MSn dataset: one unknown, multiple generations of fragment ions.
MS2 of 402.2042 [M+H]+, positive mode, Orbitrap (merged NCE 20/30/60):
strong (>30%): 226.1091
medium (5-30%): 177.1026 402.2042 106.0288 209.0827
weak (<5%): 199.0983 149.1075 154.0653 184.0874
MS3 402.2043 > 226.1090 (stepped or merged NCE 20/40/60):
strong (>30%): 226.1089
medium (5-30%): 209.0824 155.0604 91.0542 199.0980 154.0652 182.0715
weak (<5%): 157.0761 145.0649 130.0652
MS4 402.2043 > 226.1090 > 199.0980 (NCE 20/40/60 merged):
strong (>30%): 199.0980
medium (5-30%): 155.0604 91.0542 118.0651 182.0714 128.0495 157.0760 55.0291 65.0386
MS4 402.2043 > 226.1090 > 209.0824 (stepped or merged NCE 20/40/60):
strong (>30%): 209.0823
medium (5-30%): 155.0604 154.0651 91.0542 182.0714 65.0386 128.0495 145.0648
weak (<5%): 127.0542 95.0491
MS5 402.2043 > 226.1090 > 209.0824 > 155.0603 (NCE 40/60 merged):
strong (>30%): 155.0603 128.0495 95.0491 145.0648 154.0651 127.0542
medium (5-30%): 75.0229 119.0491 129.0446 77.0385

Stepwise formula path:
C22H24N7O+ -(C10H12N2O)-> C12H12N5+ -(CHN)-> C11H11N4+
C22H24N7O+ -(C10H12N2O)-> C12H12N5+ -(H3N)-> C12H9N4+ -(C2H2N2)-> C10H7N2+
1. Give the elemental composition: C22H23N7O
2. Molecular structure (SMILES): Cc1ccc(-c2nn(C(C)(C)CNC(=O)c3ccncc3)c3ncnc(N)c23)cc1
